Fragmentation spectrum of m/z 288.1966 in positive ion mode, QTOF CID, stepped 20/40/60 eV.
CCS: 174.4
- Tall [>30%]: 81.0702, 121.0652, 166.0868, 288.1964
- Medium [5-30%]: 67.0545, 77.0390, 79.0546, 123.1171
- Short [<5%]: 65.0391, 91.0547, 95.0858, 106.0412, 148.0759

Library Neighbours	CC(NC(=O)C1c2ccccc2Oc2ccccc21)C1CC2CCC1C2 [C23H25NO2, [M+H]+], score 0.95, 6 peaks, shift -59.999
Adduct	[M+H]+
Candidate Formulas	C18H25NO2 (+2.8 ppm), C13H26ClN5 (+5.7 ppm), C11H22FN7O (+8.1 ppm), C15H29NO2S (-9.0 ppm); 9 CHNOPSFCl formulas within 10 ppm
Formula	C18H25NO2
Fragments	166.0868 C9H12NO2+; 121.0652 C8H9O+; 81.0702 C6H9+
Groups	amide; methoxy; benzene ring
Smiles	C(C)(NC(=O)Cc1ccc(OC)cc1)C1CC2CCC1C2
Name	N-(1-{bicyclo[2.2.1]heptan-2-yl}ethyl)-2-(4-methoxyphenyl)acetamide
